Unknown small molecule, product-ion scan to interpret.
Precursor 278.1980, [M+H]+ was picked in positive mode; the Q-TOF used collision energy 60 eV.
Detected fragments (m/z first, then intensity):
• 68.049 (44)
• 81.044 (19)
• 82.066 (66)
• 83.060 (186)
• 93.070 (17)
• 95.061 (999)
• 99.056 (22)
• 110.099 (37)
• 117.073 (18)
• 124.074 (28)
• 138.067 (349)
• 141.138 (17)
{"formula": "C14H23N5O", "smiles": "CN1CC2CCCN(C(=O)NCc3cncn3C)C2C1"}
